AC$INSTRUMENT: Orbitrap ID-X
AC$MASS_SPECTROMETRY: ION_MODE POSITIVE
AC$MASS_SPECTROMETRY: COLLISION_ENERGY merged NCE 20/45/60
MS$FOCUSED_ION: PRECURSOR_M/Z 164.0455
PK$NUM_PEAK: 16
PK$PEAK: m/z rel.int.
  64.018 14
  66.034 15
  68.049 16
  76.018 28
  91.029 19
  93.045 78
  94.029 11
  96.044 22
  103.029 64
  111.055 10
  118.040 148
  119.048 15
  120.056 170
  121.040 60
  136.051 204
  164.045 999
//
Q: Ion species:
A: [M+H]+
Q: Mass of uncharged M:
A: 163.0382
Q: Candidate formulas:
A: C7H5N3O2 (+0.3 ppm)
Q: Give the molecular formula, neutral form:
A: C7H5N3O2
Q: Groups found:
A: carboxylic acid; pyridine; imidazole
Q: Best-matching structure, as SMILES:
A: O=C(O)c1cnc2nc[nH]c2c1
Q: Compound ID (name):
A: 3H-IMIDAZO[4,5-B]PYRIDINE-6-CARBOXYLIC ACID
